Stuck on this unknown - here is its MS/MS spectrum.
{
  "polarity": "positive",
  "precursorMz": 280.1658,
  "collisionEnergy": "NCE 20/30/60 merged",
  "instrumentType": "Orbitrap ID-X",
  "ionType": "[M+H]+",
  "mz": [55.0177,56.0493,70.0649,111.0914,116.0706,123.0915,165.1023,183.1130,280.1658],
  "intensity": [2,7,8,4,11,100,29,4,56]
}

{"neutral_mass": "279.1583", "formula": "C14H21N3O3", "smiles": "Cc1nn(C)c(C)c1CCC(=O)N1CCCC1C(=O)O"}
